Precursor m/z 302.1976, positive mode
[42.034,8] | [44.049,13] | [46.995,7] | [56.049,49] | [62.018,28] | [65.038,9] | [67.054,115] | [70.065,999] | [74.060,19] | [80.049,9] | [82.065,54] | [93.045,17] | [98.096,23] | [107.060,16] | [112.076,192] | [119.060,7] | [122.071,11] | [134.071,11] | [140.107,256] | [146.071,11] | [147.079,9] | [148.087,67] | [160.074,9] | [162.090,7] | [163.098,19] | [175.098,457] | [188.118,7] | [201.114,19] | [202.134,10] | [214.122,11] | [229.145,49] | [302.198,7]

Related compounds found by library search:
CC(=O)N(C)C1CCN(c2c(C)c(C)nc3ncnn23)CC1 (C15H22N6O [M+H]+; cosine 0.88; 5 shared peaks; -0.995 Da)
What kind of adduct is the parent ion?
[M+H]+
Deduce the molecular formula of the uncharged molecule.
C16H23N5O
Key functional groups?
amide, piperidine, pyrazole, pyrimidine
Molecular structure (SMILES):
CC(=O)N(C)C1CCN(c2cc(C)nc3cc(C)nn23)CC1
Give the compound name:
N-(1-{2,5-dimethylpyrazolo[1,5-a]pyrimidin-7-yl}piperidin-4-yl)-N-methylacetamide
Instrument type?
Orbitrap ID-X
CE:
NCE 60
